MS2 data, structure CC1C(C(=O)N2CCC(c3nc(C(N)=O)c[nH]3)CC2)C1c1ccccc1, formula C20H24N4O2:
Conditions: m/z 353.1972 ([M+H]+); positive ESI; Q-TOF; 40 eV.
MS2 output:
    268.1446/4
    195.1248/8 [C9H15N4O+]
    178.0985/100 [C9H12N3O+]
    176.0829/2 [C9H10N3O+]
    159.0812/32 [C11H11O+]
    150.0668/2 [C7H8N3O+]
    144.0580/35 [C8H6N3+]
    141.0709/38 [C11H9+]
    131.0864/36 [C10H11+]
    116.0619/3 [C9H8+]
    115.0550/6 [C9H7+]
    91.0546/8 [C7H7+]
